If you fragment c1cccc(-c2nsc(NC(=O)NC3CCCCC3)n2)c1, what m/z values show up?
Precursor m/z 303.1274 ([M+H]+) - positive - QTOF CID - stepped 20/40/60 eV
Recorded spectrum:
strong (>30%): 136.023 178.045
medium (5-30%): 104.050 303.128
weak (<5%): 75.002 103.042 151.034
Collision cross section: 176.3
